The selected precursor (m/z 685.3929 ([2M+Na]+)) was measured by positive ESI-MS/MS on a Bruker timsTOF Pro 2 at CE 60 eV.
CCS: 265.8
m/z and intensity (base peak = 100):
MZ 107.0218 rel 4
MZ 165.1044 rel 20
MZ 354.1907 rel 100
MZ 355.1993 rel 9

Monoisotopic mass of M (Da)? 331.2008
Assigned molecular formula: C17H25N5O2
Sum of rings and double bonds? 8
Annotation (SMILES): Cc1nc(C2(NC(=O)c3cn(C)nc3C(C)(C)C)CCCC2)no1
